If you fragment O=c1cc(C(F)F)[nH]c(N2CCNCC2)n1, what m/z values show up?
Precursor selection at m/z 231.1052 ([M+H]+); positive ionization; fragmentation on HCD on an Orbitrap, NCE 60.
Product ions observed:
Product m/z	I
145.0205	100
44.0493	92
188.0627	90
69.0444	60
120.0252	54
140.0616	40
171.0362	27
70.0648	25
146.0409	18
42.0337	12
168.0565	9
214.0782	9
113.0506	7
104.0302	7
117.0255	6
98.0397	6
